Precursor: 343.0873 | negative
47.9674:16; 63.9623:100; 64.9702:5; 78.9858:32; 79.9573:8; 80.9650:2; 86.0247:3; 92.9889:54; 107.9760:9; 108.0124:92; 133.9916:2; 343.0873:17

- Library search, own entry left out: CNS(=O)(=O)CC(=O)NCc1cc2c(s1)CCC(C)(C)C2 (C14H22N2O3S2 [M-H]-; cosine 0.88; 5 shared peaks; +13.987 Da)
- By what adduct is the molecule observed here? [M-H]-
- What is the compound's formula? C16H16N4O3S
- MS2 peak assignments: 108.0124 C2H6NO2S-, 92.9889 CH3NO2S-, 63.9623 O2S-
- Sum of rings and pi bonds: 11
- Assigned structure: CNS(=O)(=O)CC(=O)Nc1ccc(-n2ncc3ccccc32)cc1
- Instrument: Orbitrap ID-X, MSn scans merged into one pseudo-MS2
- Energy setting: merged NCE 20/30/40/60
